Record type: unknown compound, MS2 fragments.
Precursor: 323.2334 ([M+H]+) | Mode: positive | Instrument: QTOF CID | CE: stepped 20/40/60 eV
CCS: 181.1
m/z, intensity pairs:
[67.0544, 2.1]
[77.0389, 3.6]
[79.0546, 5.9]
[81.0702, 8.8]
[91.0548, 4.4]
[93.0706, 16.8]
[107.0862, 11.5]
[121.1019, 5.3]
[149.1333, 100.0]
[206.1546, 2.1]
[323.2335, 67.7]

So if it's [M+H]+, the molecule itself is 323.2334 - 1.0073 = 322.2261 Da.
Elemental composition C18H30N2O3 (+1.5 ppm, RDBE 5), picked from 16 formulas within 10 ppm.
Reading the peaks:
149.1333 C11H17+, loss of C7H14N2O3
107.0862 C8H11+, loss of C10H20N2O3
93.0706 C7H9+, loss of C11H22N2O3
81.0702 C6H9+, loss of C12H22N2O3
79.0546 C6H7+, loss of C12H24N2O3
Q: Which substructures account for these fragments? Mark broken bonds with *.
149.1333 *CC12CC3CC(CC(C3)C1)C2
Output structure CN(CC12CC3CC(CC(C3)C1)C2)C(=O)NCC1COCCO1, formula C18H30N2O3.
